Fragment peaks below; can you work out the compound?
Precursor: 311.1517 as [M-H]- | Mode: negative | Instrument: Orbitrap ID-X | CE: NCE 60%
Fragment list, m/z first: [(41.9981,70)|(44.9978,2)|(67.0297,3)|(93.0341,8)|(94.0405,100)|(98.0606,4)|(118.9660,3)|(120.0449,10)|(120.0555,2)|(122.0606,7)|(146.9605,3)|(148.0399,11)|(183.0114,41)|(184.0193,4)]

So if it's [M-H]-, the molecule itself is 311.1517 + 1.0073 = 312.1590 Da.
15 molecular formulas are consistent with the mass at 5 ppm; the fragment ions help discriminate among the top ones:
C8H22FN8O2P +0.8 ppm, 76%
C17H20N4O2 +1.1 ppm, 80%
C14H21FN4O3 -2.5 ppm, 80%
Fragment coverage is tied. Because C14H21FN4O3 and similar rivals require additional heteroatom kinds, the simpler C17H20N4O2 is chosen (+1.1 ppm; RDBE 10).
Which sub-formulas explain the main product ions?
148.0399 C8H6NO2-, loss of C9H13N3
120.0449 C7H6NO-, loss of C10H13N3O
94.0405 C4H4N3-, loss of C13H15NO2
93.0341 C6H5O-, loss of C11H14N4O
41.9981 CNO-, loss of C16H19N3O; cyanate
Identified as O=C(NCc1cccc(O)c1)C1CCN(c2cnccn2)CC1 (molecular formula C17H20N4O2).
